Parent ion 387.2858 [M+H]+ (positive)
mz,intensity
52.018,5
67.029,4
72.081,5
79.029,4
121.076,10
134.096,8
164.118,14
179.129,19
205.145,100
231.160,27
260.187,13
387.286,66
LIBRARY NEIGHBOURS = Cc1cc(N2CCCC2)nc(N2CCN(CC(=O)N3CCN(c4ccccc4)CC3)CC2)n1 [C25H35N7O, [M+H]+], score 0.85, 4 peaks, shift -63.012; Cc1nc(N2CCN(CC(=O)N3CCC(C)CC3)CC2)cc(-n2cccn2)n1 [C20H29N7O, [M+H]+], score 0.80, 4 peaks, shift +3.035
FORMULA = C21H34N6O
PRECURSOR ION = C21H35N6O+
FRAGMENTS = 260.187 C14H22N5+; 231.160 C13H19N4+; 205.145 C11H17N4+; 179.129 C9H15N4+; 164.118 C9H14N3+; 121.076 C7H9N2+; 72.081 C4H10N+; 52.018 C3H2N+
GROUPS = amide; tertiary amine; piperazine; pyrrolidine; pyrimidine
SMILES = Cc1nc(N2CCCC2)cc(N2CCN(CC(=O)N3CCCCCC3)CC2)n1
INSTRUMENT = Orbitrap ID-X, MSn scans merged into one pseudo-MS2
COLLISION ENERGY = stepped or merged NCE 20/40/45/60
